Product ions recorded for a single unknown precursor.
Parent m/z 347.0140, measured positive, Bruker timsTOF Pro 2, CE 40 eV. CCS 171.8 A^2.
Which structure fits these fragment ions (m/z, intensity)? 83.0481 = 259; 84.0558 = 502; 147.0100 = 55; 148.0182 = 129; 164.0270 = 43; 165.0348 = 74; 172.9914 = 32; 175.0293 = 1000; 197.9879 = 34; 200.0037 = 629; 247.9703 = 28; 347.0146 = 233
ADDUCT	[M+H]+
FORMULA	C12H12Cl2N4O2S
SMILES	Cn1nncc1S(=O)(=O)N1CCc2cc(Cl)cc(Cl)c2C1
NAME	6,8-dichloro-2-[(1-methyl-1H-1,2,3-triazol-5-yl)sulfonyl]-1,2,3,4-tetrahydroisoquinoline
